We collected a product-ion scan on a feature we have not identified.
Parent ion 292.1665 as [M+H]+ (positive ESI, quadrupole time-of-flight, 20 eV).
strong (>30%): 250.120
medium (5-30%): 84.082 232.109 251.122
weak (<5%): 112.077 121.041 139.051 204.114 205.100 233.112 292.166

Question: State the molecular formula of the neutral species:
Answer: C15H21N3O3
Question: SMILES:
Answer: CC(C)Oc1cccc(C(=O)NC2CCCCNC2=O)n1
Question: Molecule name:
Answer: N-(2-oxoazepan-3-yl)-6-(propan-2-yloxy)pyridine-2-carboxamide
